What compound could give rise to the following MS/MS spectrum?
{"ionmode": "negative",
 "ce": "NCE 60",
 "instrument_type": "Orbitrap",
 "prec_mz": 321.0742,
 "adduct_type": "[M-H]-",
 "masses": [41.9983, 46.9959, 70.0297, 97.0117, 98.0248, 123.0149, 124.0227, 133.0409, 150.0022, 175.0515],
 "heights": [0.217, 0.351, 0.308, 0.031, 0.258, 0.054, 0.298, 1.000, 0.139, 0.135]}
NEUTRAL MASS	322.0810
FRAGMENTS	133.0409 C7H5N2O-, 124.0227 C6H6NS-, 98.0248 C4H4NO2-, 70.0297 C3H4NO-, 46.9959 CH3S-
DIAGNOSTIC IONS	41.9983 = cyanate
FORMULA	C15H18N2O2S2
NAME	N-{2-hydroxy-2-[(thiophen-3-yl)methyl]propyl}-2-(methylsulfanyl)pyridine-3-carboxamide
SMILES	CSc1ncccc1C(=O)NCC(C)(O)Cc1ccsc1
